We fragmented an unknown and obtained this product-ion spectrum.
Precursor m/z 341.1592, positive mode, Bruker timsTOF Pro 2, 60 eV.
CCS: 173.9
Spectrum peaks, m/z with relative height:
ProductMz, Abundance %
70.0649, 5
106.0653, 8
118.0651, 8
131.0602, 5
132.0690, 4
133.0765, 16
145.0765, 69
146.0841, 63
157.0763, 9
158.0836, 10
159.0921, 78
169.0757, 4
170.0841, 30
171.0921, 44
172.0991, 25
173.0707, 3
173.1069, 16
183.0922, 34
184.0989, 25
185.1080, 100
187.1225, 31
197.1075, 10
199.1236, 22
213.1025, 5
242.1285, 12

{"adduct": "[M+H]+", "neutral_mass": "340.1511", "precursor_ion": "C16H20F3N4O+", "fragments": "187.1225 C12H15N2+, 183.0922 C12H11N2+, 172.0991 C11H12N2+, 171.0921 C11H11N2+, 170.0841 C11H10N2+, 159.0921 C10H11N2+, 146.0841 C9H10N2+, 145.0765 C9H9N2+", "formula": "C16H19F3N4O", "rdbe": "8", "groups": "urea; benzene ring; piperidine; imidazole; trifluoromethyl", "smiles": "Cc1ccc2[nH]c(C3CCCN(C(=O)NCC(F)(F)F)C3)nc2c1"}
